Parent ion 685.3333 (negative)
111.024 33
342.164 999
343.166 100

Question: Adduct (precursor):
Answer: [2M-H]-
Question: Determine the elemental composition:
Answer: C19H22FN3O2
Question: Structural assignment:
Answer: Cc1cc(NC(=O)c2ccc(O)cc2F)cnc1N1CCCCC1C
Question: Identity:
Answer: 2-fluoro-4-hydroxy-N-[5-methyl-6-(2-methylpiperidin-1-yl)pyridin-3-yl]benzamide
Question: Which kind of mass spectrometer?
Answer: Bruker timsTOF Pro 2
Question: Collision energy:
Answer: 20/40/60 eV combined
